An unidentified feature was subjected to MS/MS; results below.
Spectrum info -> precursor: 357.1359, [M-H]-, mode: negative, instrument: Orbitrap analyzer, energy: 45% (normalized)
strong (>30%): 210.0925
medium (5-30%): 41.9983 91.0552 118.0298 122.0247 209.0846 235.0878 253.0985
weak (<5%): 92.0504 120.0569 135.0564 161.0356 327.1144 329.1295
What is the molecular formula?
C21H18N4O2
Annotation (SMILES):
Cc1cccc(C(=O)Nc2ccc(C(=O)NN=Cc3cccnc3)cc2)c1
